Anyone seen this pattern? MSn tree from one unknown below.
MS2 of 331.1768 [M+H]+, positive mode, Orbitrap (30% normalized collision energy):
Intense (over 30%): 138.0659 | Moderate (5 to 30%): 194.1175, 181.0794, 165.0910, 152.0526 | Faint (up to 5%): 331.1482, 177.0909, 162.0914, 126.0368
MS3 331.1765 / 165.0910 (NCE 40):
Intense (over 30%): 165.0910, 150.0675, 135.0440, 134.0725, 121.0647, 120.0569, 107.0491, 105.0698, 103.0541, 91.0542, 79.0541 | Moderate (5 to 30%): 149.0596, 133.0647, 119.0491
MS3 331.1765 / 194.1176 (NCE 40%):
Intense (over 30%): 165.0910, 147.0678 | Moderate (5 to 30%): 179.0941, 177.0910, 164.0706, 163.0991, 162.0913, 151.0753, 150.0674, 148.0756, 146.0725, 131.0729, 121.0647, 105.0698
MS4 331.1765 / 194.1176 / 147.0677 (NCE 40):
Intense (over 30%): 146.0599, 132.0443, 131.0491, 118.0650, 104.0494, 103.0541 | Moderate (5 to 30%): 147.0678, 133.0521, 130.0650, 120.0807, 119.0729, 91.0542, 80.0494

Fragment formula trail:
C17H23N4O3+, minus C7H10N4O gives C10H13O2+
C17H23N4O3+, minus C6H7N3O gives C11H16NO2+, minus C2H7O gives C9H9NO+
Q: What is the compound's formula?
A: C17H22N4O3
Q: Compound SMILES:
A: c1(C)cc(NC(=O)N2CCc3cc(OC)c(OC)cc3C2)n(C)n1
